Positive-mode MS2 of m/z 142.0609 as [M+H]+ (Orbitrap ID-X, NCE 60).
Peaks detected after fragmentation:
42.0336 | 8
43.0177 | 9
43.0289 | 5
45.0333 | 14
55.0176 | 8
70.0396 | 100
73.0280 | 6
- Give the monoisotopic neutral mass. 141.0538
- Annotated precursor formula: C5H8N3O2+
- Which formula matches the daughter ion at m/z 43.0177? C2H3O+
- Give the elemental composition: C5H7N3O2
- Canonical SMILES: O=C(O)CCn1ccnn1
